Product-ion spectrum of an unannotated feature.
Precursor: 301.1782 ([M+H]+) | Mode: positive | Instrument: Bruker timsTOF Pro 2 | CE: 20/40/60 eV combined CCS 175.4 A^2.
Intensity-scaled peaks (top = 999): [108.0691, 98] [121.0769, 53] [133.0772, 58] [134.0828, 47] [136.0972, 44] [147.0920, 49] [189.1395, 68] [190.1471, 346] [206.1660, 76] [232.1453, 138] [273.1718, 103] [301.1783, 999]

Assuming [M+H]+, what neutral mass results? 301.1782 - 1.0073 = 300.1709 Da.
Only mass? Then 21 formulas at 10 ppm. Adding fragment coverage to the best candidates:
C12H21FN6O2 -0.3 ppm, 92%
C13H25N4O2P -2.0 ppm, 69%
C7H22ClFN10 +2.6 ppm, 74%
C15H20N6O +3.5 ppm, 92%
C10H20F4N6 +7.9 ppm, 77%
Fragment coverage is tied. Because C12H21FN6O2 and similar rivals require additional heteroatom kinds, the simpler C15H20N6O is chosen (+3.5 ppm; RDBE 9).
The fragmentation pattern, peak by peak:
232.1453 C13H18N3O+, loss of C2H3N3
206.1660 C12H20N3+, loss of C3HN3O
190.1471 C12H18N2+, loss of C3H3N4O
189.1395 C12H17N2+, loss of C3H4N4O
108.0691 C6H8N2+, loss of C9H13N4O
The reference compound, C1CCCCN(c2cc(CNC(=O)c3c[nH]nn3)ccn2)C1, has the formula C15H20N6O.
